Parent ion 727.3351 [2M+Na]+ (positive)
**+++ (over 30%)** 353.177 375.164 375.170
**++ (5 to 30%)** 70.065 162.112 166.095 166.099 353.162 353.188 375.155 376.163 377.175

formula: C16H24N4O5
smiles: COCC(C)(CC(=O)OC)NC(=O)Nc1ccnc(C(=O)N(C)C)c1
instrument: Bruker timsTOF Pro 2
collision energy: 40 eV
ccs: 259.4
